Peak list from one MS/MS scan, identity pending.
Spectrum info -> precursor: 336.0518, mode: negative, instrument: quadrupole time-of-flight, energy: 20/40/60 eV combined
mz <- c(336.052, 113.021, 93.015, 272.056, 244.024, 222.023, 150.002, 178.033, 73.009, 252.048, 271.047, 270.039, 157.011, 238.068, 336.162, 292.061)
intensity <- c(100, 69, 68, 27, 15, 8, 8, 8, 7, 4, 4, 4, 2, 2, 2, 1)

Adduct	[M-H]-
Formula	C16H13F2NO3S
Smiles	O=C(Nc1sc2c(c1C(=O)O)CCCC2)c1c(F)cccc1F
